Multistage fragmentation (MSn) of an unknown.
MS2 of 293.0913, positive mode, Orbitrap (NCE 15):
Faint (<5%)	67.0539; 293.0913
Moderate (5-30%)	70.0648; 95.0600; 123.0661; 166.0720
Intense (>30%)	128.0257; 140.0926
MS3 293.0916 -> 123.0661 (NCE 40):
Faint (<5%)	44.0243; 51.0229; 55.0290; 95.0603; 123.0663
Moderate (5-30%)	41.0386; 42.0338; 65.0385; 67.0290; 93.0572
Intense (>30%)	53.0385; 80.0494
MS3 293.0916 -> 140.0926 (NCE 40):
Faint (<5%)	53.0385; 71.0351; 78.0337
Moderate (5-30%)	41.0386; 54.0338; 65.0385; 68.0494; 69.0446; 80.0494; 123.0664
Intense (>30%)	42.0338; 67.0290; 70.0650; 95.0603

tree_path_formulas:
C12H14ClN6O+ -(C7H7ClN2O)-> C5H7N4+
C12H14ClN6O+ -(C7H4ClNO)-> C5H10N5+
1. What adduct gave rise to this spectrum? [M+H]+
2. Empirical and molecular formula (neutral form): C12H13ClN6O
3. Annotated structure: O=C(Nc1cccc(Cl)c1)NC1(c2nn[nH]n2)CCC1
